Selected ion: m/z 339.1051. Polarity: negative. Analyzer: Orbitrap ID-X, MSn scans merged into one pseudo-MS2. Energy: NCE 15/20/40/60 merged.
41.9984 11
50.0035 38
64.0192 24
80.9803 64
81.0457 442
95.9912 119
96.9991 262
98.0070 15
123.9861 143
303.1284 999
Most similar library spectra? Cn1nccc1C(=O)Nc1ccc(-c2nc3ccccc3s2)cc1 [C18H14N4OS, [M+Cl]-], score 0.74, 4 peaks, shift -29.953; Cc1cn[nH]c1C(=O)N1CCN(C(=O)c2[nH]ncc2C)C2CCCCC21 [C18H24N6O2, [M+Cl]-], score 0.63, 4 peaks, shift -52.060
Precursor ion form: [M+Cl]-
What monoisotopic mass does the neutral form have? 304.1358
Which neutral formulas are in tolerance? C15H20N4OS (-0.3 ppm), C13H22FN2O3P (+1.6 ppm), C8H17FN10S (+4.8 ppm), C10H15F3N8 (-4.9 ppm); 17 CHNOPSFCl formulas within 5 ppm
Formula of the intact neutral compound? C15H20N4OS
Fragment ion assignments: 303.1284 C15H19N4OS-; 96.9991 C4H3NS-; 81.0457 C4H5N2-
Canonical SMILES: Cc1nccn1CC1CCN(C(=O)Nc2cccs2)CC1
